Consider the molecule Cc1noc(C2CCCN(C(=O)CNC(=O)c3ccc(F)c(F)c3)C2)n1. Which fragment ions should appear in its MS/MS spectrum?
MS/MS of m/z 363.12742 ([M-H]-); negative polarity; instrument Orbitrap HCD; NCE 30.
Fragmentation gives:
faint at m/z 113.02045 [C6H3F2-]	122.04810 [C6H6N2O-]	195.03700 [C9H5F2N2O-]	239.06314.
moderate at m/z 41.99809 [CNO-]	96.04500 [C5H6NO-]	99.01951 [C3H3N2O2-]	137.07147 [C7H9N2O-]	170.04175 [C8H6F2NO-]	196.02092.
intense at m/z 213.04741.
